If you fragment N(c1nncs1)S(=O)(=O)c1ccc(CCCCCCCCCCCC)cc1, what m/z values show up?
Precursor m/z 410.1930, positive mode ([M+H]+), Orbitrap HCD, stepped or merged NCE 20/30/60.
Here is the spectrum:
add_peak(57.0698, 6) add_peak(91.0541, 100) add_peak(105.0698, 9) add_peak(123.0261, 9) add_peak(139.0210, 11) add_peak(179.0523, 4) add_peak(242.0622, 10) add_peak(410.1938, 41).
